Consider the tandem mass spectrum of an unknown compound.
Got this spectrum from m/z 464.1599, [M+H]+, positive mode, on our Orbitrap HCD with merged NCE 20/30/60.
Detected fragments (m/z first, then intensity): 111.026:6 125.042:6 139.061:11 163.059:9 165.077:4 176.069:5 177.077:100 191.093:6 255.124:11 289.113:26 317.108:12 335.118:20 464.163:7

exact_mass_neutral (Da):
463.1526
Exercise: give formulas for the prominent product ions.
335.118 C15H19N4O3S+, 317.108 C15H17N4O2S+, 177.077 C8H9N4O+, 139.061 C5H7N4O+, 125.042 C7H9S+
Mass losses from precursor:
C5H7NO3 (pyroglutamic acid) to 335.118
Write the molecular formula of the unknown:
C20H25N5O6S
Rings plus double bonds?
11
How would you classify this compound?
Carboxylic acids and derivatives / Amino acids, peptides, and analogues
Please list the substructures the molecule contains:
carboxylic acid; amide; aniline nitrogen; thiophene; pyrimidine
Annotation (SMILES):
c1(=O)nc(N)[nH]c2c1CC(CCc1sc(C(=O)NC(CCC(=O)O)C(=O)O)cc1C)CN2
Record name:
Pelitrexol
